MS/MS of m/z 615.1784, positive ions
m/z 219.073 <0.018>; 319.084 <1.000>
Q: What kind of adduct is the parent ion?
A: [2M+Na]+
Q: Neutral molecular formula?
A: C12H16N4O3S
Q: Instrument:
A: Bruker timsTOF Pro 2
Q: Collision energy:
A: 40 eV
Q: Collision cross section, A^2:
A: 222.9
